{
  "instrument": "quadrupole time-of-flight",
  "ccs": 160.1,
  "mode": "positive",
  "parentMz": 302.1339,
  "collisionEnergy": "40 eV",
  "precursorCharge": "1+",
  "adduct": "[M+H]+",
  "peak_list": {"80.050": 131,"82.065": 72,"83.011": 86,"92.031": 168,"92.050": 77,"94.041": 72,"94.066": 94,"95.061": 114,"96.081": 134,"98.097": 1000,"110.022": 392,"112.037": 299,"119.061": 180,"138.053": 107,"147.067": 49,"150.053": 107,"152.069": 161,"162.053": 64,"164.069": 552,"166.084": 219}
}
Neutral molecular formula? C11H14F3N7. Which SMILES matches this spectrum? FC(F)(F)CN1CCC(CNc2ccc3nnnn3n2)C1.
